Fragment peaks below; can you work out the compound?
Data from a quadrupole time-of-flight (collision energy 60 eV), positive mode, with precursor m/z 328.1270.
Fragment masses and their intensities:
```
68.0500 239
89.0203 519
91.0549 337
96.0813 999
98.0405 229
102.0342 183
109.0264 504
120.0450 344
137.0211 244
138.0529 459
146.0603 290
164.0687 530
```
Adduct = [M+H]+
Formula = C15H16F3N3O2
Smiles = c1cccc(C#N)c1OCCN1CC(C(N)=O)C(C(F)(F)F)C1
